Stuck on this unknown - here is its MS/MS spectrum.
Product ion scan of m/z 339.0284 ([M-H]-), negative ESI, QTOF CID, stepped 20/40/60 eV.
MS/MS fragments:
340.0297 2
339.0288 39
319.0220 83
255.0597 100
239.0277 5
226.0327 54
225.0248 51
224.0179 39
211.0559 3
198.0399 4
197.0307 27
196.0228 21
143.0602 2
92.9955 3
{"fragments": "319.0220 C14H11N2O3S2-, 226.0327 C13H8NOS-, 225.0248 C13H7NOS-, 224.0179 C13H6NOS-, 197.0307 C12H7NS-", "neutral_losses": "FH (hydrogen fluoride) to 319.0220", "formula": "C14H13FN2O3S2", "groups": "amide; sulfonamide; benzene ring; thiophene; aryl fluoride", "smiles": "CNS(=O)(=O)c1ccc2c(c1)N(C(=O)c1sccc1F)CC2"}
